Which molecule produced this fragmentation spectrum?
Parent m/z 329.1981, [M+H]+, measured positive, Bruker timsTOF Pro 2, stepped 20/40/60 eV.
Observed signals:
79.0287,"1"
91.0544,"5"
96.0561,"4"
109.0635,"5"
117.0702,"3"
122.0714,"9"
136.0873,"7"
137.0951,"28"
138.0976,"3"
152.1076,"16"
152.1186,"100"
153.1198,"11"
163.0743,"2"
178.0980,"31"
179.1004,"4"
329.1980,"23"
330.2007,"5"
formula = C18H24N4O2
smiles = c1ccccc1CC(CO)NC(=O)Nc1ccc(C(C)(C)C)nn1
name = 3-(6-tert-butylpyridazin-3-yl)-1-[(2R)-1-hydroxy-3-phenylpropan-2-yl]urea
